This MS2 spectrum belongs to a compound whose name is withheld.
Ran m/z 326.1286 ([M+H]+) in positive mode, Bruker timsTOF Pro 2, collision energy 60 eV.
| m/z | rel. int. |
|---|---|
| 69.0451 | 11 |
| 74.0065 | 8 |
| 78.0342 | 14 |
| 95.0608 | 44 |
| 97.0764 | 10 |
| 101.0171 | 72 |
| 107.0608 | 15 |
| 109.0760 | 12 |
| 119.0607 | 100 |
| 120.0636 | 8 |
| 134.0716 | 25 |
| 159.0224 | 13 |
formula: C13H19N5O3S
smiles: COC1CC(c2ncc[nH]2)N(S(=O)(=O)c2cn(C)c(C)n2)C1
name: 4-{[(4R)-2-(1H-imidazol-2-yl)-4-methoxypyrrolidin-1-yl]sulfonyl}-1,2-dimethyl-1H-imidazole
